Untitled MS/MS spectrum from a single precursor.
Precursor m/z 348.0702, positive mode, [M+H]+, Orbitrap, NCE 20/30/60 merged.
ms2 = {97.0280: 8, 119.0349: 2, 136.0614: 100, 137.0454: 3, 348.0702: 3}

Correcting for [M+H]+, the parent compound comes out at 348.0702 - 1.0073 = 347.0629 Da.
Elemental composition C10H14N5O7P (-0.5 ppm, RDBE 7), picked from 51 formulas within 5 ppm.
Interpreting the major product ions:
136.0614 C5H6N5+, loss of C5H9O7P; protonated adenine
97.0280 C5H5O2+, loss of C5H10N5O5P
Substructure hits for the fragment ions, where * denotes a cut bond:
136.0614 *n1cnc2c(N)ncnc21
Structure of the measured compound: 5'-adenylic acid, C10H14N5O7P, Nc1ncnc2c1ncn2C1OC(COP(=O)(O)O)C(O)C1O.
